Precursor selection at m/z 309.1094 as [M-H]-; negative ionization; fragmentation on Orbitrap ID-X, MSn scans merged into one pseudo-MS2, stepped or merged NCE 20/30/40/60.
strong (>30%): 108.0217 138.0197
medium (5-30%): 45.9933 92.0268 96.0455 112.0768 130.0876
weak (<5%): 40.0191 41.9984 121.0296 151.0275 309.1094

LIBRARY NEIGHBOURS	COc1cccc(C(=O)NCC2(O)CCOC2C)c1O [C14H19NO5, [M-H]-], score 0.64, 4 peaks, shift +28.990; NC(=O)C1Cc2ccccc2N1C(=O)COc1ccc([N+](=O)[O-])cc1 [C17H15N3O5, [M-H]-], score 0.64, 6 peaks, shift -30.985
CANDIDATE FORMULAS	C14H18N2O6 (+0.6 ppm), C7H15F5N6O2 (-3.2 ppm), C13H13F3N6 (+4.2 ppm), C17H17F3O2 (-4.5 ppm); 24 CHNOPSFCl formulas within 5 ppm
FORMULA	C14H18N2O6
SMILES	CC(C)(CCC(=O)O)NC(=O)COc1ccc([N+](=O)[O-])cc1
